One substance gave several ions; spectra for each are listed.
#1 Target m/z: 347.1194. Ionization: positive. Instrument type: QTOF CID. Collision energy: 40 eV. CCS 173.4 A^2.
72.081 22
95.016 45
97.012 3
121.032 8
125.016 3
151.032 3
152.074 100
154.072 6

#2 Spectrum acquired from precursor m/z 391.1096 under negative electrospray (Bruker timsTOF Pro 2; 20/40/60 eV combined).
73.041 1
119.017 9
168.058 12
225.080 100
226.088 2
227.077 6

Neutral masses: 346.1121 from 347.1194 as [M+H]+; 346.1114 from 391.1096 as [M+HCOO]-.
formula: C15H23ClN2O3S
fragments: from the [M+HCOO]- precursor, 225.080 C11H14ClN2O-, 168.058 C9H11ClN-, 119.017 C4H7O2S-
smiles: CC(CS(C)(=O)=O)N(C)C(=O)NCCCc1ccc(Cl)cc1
